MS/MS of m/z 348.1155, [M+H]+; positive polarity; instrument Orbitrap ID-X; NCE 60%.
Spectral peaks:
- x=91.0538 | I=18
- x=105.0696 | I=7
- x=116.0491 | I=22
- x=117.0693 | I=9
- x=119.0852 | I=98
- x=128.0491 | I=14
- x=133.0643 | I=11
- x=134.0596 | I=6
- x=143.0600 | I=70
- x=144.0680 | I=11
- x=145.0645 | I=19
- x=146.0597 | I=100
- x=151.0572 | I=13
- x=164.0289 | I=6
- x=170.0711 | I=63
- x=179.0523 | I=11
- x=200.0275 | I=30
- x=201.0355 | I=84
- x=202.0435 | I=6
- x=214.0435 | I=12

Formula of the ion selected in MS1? C20H18N3OS+. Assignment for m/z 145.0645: C10H9O+. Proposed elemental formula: C20H17N3OS. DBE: 14. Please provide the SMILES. Cc1ccc(C(=O)CSc2nnc3ccc4ccccc4n23)cc1C.
